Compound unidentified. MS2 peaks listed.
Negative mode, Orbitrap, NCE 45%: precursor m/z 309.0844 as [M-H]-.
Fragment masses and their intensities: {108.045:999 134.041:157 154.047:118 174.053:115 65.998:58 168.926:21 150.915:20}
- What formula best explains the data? C15H13F3N2O2
- Please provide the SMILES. Cc1cc(NC(=O)C(C#N)=C(O)C2CC2)ccc1C(F)(F)F
- Identity: Laflunimus
